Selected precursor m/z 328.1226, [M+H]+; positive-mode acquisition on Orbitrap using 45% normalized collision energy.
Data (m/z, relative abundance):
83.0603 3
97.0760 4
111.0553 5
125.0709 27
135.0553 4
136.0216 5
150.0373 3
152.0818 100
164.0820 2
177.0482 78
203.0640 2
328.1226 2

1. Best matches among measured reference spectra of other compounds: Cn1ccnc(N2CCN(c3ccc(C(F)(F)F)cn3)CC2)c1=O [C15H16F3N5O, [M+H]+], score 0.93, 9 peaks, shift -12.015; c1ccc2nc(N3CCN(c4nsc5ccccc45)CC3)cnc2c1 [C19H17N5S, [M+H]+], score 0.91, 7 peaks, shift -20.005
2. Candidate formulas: C16H17N5OS (-0.2 ppm), C10H16F3N5O4 (-0.4 ppm), C11H17F4N5S (+3.8 ppm), C13H24ClFNO3P (-4.0 ppm); 23 CHNOPSFCl formulas within 5 ppm
3. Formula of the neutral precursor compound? C16H17N5OS
4. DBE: 11
5. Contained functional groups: methoxy; benzene ring; piperazine
6. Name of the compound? 3-[4-(3-methoxypyrazin-2-yl)piperazin-1-yl]-1,2-benzothiazole
7. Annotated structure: COc1nccnc1N1CCN(c2nsc3ccccc23)CC1
